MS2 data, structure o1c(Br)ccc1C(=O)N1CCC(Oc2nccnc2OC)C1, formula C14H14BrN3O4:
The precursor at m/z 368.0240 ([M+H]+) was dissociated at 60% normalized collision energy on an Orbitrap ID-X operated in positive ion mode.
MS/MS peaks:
66.0097 Th / 0.02; 116.9332 Th / 0.06 <C3H2Br+>; 127.0500 Th / 0.08 <C5H7N2O2+>; 172.9233 Th / 1.00 <C5H2BrO2+>
